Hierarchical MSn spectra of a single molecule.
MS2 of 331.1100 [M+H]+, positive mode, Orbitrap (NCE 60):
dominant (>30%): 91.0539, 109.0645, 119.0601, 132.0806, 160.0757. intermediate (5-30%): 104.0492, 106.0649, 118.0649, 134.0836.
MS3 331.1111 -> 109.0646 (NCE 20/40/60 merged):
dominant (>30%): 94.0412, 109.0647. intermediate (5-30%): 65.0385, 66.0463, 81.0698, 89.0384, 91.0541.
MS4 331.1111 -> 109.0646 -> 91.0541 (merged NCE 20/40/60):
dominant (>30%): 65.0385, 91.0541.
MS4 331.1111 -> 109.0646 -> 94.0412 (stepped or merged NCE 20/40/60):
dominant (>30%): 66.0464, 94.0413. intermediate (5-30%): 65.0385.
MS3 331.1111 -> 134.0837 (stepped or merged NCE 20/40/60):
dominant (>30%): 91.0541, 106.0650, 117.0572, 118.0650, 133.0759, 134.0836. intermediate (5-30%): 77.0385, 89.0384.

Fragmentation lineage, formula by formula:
C17H19N2O3S+ -(C9H9O3S)-> C8H10N2+
{"formula": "C17H18N2O3S", "smiles": "C1C(NS(=O)(=O)c2ccc(C)cc2)CC(=O)N1c1ccccc1"}
